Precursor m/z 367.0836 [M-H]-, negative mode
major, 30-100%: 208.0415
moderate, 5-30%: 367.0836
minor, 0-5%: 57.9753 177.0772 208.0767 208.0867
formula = C16H15F3N4OS
groups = thioether; benzene ring; pyrimidine; trifluoromethyl
smiles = CCCc1cc(=O)nc2[nH]nc(SCc3cccc(C(F)(F)F)c3)n12
instrument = Orbitrap ID-X
collision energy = 20% (normalized)
